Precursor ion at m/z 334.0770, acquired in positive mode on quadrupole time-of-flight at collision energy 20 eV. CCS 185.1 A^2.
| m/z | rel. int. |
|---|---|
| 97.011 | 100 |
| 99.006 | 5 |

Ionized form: [M+H]+. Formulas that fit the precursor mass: C16H16ClN3OS (-1.6 ppm), C8H18Cl2FN7S (-2.5 ppm), C13H17ClFN3O2S (-5.0 ppm); 77 CHNOPSFCl formulas within 10 ppm. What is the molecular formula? C16H16ClN3OS. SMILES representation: CC(C(=O)Nc1ccc(C#N)c(Cl)c1)N(C)Cc1cccs1. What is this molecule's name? N-(3-chloro-4-cyanophenyl)-2-{methyl[(thiophen-2-yl)methyl]amino}propanamide.
